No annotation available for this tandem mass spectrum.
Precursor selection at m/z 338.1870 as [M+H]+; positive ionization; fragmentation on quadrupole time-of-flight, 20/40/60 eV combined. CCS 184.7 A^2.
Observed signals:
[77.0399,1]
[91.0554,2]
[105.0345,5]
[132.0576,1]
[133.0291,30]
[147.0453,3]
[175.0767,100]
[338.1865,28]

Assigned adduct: [M+H]+. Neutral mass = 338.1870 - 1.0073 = 337.1797 Da.
formula_candidates=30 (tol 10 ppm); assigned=C20H23N3O2; error=+2.1 ppm; rdbe=11
Assign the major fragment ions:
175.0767 C11H11O2+, loss of C9H13N3
133.0291 C8H5O2+, loss of C12H19N3
105.0345 C7H5O+, loss of C13H19N3O; benzoyl
Substructure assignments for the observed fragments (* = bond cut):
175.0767 *C(=O)c1cccc2c1OCC2(C)C
Structure: CC1(C)COc2c(C(=O)N3CCC(c4ccncn4)CC3)cccc21 (C20H23N3O2).
